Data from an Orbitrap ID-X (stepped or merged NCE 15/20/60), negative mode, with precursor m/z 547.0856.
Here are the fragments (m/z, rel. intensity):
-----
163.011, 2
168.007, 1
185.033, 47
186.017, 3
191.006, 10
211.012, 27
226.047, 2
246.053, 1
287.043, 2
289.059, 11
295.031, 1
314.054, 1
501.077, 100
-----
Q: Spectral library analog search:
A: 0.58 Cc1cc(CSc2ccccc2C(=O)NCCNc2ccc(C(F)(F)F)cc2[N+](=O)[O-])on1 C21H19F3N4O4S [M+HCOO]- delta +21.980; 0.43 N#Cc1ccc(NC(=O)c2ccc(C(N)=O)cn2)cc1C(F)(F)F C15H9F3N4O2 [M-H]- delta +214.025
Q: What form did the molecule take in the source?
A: [M+HCOO]-
Q: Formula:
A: C24H12F6N4O2
Q: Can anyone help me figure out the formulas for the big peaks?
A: 501.077 C24H11F6N4O2-, 211.012 C9H2F3N2O-, 191.006 C9HF2N2O-, 186.017 C8H3F3NO-, 185.033 C8H4F3N2-
Q: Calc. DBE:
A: 18
Q: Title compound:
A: DJ-V-159
Q: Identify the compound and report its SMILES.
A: N#Cc1ccc(NC(=O)c2cccc(C(=O)Nc3ccc(C#N)c(C(F)(F)F)c3)c2)cc1C(F)(F)F
